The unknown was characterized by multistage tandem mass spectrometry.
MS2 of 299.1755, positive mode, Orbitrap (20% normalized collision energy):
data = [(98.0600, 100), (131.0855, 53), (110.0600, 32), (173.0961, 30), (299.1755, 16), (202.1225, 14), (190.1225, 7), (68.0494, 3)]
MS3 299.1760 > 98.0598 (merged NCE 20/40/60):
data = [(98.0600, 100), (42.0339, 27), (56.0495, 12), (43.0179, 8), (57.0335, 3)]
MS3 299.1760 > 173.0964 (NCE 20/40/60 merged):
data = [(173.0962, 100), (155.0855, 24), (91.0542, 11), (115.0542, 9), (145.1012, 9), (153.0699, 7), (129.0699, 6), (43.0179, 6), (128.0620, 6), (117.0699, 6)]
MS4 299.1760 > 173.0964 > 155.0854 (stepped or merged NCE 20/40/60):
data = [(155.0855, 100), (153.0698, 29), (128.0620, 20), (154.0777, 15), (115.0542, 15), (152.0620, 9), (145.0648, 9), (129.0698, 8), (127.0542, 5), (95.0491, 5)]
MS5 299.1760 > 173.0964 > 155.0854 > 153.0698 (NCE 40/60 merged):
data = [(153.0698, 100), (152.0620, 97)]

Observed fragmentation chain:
C18H23N2O2+ -(C13H15NO)-> C5H8NO+
C18H23N2O2+ -(C6H10N2O)-> C12H13O+ -(H2O)-> C12H11+ -(H2)-> C12H9+
Adduct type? [M+H]+. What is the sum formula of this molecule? C18H22N2O2. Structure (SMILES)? Cc1noc(C)c1CNC(=O)CC1CCCc2ccccc21.
